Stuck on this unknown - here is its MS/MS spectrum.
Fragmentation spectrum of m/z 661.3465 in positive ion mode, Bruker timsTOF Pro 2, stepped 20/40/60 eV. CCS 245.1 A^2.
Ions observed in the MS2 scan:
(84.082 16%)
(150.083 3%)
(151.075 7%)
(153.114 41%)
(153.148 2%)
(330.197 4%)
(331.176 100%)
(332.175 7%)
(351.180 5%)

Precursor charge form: [2M+H]+. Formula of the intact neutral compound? C17H22N4O3. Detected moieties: amide; methoxy; benzene ring; piperidine. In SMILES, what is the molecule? COc1ccc(CC(=O)N2CCCCC2c2nc[nH]n2)cc1OC.
